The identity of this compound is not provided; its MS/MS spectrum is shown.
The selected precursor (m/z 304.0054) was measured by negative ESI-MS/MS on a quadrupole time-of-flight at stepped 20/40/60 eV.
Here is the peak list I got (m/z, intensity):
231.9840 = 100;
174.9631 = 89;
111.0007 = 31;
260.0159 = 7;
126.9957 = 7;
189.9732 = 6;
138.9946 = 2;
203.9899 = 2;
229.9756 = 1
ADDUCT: [M-H]-
FORMULA: C11H12ClNO5S
NAME: 2-chloro-4-{[2-(hydroxymethyl)azetidin-1-yl]sulfonyl}benzoic acid
SMILES: O=C(O)c1ccc(S(=O)(=O)N2CCC2CO)cc1Cl
